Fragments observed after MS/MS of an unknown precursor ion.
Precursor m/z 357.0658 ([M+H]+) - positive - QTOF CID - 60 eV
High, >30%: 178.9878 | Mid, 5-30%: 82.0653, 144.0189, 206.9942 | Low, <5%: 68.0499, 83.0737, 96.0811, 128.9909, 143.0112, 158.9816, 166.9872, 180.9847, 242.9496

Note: [M+H]+ assumed; M = 357.0658 - 1.0073 = 356.0585 Da.
10 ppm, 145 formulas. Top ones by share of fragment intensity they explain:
C16H18ClFN2S2 +0.4 ppm, 99%
C9H9F5N8S -1.6 ppm, 99%
C13H16ClF3N2O2S +3.4 ppm, 99%
Coverage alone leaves C13H16ClF3N2O2S and C9H9F5N8S tied. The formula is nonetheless C13H16ClF3N2O2S (+3.4 ppm, RDBE 5).
Fragments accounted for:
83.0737 C5H9N+, loss of C8H8ClF3NO2S
82.0653 C5H8N+, loss of C8H9ClF3NO2S
Explained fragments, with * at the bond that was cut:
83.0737 *CC1CCN(*)C1
82.0653 *CC1CCN(*)C1
Pretty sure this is CNCC1CCN(S(=O)(=O)c2cc(C(F)(F)F)ccc2Cl)C1 - formula checks out as C13H16ClF3N2O2S.
Caveat: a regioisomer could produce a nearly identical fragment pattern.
